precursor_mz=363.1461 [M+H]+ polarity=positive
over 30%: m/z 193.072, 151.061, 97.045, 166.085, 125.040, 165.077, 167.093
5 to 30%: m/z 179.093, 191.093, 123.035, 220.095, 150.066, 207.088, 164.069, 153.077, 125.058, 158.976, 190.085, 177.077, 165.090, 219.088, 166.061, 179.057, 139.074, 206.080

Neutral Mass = 362.1390
Formula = C17H19FN4O4
Groups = amide, benzene ring, morpholine, aryl fluoride
Smiles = Cn1ncc(NC(=O)COc2ccc(F)cc2)c(N2CCOCC2)c1=O
Instrument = Orbitrap ID-X
Collision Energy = NCE 60%
